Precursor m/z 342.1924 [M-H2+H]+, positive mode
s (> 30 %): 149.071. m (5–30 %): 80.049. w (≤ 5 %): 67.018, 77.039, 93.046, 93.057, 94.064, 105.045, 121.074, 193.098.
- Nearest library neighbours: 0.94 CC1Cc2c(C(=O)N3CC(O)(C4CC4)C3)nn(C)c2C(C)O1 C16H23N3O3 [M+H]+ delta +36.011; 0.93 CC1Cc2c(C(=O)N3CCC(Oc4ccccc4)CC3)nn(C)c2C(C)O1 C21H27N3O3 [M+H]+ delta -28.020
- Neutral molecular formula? C18H25N5O2
- Output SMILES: CCn1cnc2c1CCN(C(=O)c1nn(C)c3c1CC(C)OC3C)C2
- Instrument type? Bruker timsTOF Pro 2
- Energy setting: 60 eV
- CCS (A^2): 185.2
